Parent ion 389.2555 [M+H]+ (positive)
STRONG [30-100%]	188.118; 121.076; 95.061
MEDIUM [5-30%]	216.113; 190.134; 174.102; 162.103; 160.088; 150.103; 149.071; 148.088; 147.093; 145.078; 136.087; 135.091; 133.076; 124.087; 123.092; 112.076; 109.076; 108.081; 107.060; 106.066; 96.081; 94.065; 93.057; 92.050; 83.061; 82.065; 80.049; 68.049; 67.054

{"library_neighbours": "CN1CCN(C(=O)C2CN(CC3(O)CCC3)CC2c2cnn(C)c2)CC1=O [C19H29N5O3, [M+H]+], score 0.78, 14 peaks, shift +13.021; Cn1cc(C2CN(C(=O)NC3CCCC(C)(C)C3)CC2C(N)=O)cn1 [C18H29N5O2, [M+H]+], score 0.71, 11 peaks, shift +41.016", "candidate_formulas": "C16H35F3N4OS (-0.4 ppm), C21H32N4O3 (+2.0 ppm), C16H30F2N8O (-7.3 ppm); 33 CHNOPSFCl formulas within 10 ppm", "formula": "C21H32N4O3", "fragments": "216.113 C12H14N3O+; 188.118 C11H14N3+; 133.076 C8H9N2+; 121.076 C7H9N2+; 95.061 C5H7N2+", "rdbe": "8", "smiles": "Cn1cc(C2CN(CC3(O)CCC3)CC2C(=O)N2CCOCC23CCC3)cn1", "instrument": "Bruker timsTOF Pro 2", "collision_energy": "60 eV", "ccs": "199.5"}
